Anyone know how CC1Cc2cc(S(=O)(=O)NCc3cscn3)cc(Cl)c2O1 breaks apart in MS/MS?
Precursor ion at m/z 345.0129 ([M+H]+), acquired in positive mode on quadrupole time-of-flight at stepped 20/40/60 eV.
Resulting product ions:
+++, above 30% of base peak: 98.0063,345.0137
++, 5-30%: 70.9950,77.0388,103.0548,131.0497,132.0572,167.0260,183.0211,230.9884,266.0401
Collision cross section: 180.9
